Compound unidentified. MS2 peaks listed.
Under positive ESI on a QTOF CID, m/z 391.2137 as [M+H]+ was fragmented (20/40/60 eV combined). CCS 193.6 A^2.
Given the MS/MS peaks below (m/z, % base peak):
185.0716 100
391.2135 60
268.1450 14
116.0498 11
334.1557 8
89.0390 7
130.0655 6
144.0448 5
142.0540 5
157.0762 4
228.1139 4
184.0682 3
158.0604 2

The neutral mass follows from [M+H]+ as 391.2137 - 1.0073 = 390.2064 Da.
75 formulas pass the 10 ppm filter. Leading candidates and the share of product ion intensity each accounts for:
C20H27FN4O3 -0.8 ppm, 95%
C23H26N4O2 +2.2 ppm, 95%
C18H27ClN8 +4.4 ppm, 95%
Tied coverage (C23H26N4O2 / C18H27ClN8). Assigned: C23H26N4O2 | +2.2 ppm | RDBE 13
Assigned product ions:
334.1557 C20H20N3O2+, loss of C3H7N
268.1450 C16H18N3O+, loss of C7H9NO
185.0716 C11H9N2O+, loss of C12H18N2O
116.0498 C8H6N+, loss of C15H21N3O2
89.0390 C7H5+, loss of C16H22N4O2
Matched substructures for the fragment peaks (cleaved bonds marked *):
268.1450 *CCN(CC(*)C)C(=O)c1cc(C)n(-c2ccccc2)n1
185.0716 *C(=O)c1cc(C)n(-c2ccccc2)n1
Hence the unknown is COc1cccc(N2CCN(C(=O)c3cc(C)n(-c4ccccc4)n3)CC2C)c1, corresponding to C23H26N4O2.
